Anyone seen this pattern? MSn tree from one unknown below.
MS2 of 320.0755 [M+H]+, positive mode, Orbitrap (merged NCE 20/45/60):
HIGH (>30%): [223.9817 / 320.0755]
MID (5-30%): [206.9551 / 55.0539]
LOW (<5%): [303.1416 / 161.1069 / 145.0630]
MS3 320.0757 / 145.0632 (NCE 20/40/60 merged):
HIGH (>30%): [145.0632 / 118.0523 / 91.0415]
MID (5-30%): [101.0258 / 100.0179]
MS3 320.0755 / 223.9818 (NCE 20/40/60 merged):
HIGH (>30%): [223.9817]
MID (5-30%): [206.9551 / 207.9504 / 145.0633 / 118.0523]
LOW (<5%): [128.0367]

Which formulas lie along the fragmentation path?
C15H19BrN3+, minus C7H12Br gives C8H7N3+
C15H19BrN3+, minus C7H12 gives C8H7BrN3+
Formula: C15H18BrN3
Smiles: Brc1ccc2ncnc(NC3CCCCCC3)c2c1
